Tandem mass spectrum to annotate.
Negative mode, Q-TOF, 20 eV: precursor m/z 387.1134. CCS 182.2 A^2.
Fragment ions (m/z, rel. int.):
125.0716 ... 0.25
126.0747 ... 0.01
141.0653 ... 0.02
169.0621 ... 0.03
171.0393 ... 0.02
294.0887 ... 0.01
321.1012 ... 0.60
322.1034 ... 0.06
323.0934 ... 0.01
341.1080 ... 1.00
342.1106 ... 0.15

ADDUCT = [M+HCOO]-
PRECURSOR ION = C17H21ClFN2O5-
FORMULA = C16H20ClFN2O3
SMILES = CC(C)(C(=O)N1CCCC(O)(C(N)=O)C1)c1ccc(Cl)cc1F
